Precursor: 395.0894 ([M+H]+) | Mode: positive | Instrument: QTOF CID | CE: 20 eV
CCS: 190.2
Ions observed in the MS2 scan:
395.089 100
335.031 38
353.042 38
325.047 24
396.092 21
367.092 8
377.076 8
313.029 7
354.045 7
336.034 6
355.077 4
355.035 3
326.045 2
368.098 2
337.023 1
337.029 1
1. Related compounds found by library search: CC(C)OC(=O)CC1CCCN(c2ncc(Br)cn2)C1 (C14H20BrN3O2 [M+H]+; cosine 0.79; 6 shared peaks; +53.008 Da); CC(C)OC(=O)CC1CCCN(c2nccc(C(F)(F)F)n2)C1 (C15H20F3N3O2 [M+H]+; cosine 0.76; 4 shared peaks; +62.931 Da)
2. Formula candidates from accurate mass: C12H25Cl2FN4OS2 (-2.4 ppm), C15H17F3N2O5S (+2.8 ppm), C15H18ClF3N4OS (-5.3 ppm), C18H20ClN2O4P (-7.1 ppm), C15H20F6OS2 (-9.8 ppm); 206 CHNOPSFCl formulas within 10 ppm
3. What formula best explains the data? C15H17F3N2O5S
4. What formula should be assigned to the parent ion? C15H18F3N2O5S+
5. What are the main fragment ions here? 377.076 C15H16F3N2O4S+, 367.092 C14H18F3N2O4S+, 353.042 C12H12F3N2O5S+, 335.031 C12H10F3N2O4S+, 325.047 C11H12F3N2O4S+
6. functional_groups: carboxylic acid, lactam, sulfonamide, benzene ring, piperazine, trifluoromethyl
7. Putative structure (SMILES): CC(C)N1CCN(S(=O)(=O)c2ccc(C(=O)O)c(C(F)(F)F)c2)CC1=O
